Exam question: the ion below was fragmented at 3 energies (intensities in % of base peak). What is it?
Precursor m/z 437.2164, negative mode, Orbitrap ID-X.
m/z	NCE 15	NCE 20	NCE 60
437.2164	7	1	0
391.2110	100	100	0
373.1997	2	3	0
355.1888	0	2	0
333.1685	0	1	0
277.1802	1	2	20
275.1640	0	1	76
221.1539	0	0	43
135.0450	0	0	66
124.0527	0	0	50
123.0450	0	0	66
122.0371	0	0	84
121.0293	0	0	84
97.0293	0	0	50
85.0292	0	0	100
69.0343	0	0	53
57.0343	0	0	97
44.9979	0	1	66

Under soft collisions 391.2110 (C22H31O6-) leads; under hard collisions 85.0292 (C4H5O2-) leads.
Q: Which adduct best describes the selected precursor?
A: [M+HCOO]-
Q: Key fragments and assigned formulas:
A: 391.2110 C22H31O6-, 277.1802 C17H25O3-, 275.1640 C17H23O3-, 221.1539 C14H21O2-, 135.0450 C8H7O2-, 124.0527 C7H8O2-, 123.0450 C7H7O2-, 122.0371 C7H6O2-
Q: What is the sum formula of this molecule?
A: C22H32O6
Q: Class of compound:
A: Oxepanes
Q: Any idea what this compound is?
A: Epoxyphomalin C
Q: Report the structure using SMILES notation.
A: C=C1C(O)C(O)C2(CC3C(C)=CCC4C(C)(C(=O)O)CCCC34C)OC2C1O
